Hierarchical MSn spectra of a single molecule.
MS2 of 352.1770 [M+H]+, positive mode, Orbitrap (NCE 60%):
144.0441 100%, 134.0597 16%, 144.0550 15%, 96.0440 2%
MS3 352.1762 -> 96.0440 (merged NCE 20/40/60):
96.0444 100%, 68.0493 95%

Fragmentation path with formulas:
C19H22N5O2+ -(C14H16N4O)-> C5H6NO+
Formula: C19H21N5O2
Smiles: C1C(Oc2cncc(N(C)C)n2)CCN1C(=O)c1ccc2[nH]ccc2c1
